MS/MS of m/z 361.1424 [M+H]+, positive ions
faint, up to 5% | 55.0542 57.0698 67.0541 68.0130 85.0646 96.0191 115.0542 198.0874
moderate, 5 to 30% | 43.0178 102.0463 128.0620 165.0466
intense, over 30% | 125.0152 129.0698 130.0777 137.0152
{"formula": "C18H21ClN4O2", "smiles": "CC1(Cn2cc(C(=O)NC3(c4ccc(Cl)cc4)CCC3)nn2)COC1", "instrument": "Orbitrap ID-X", "collision_energy": "NCE 60"}
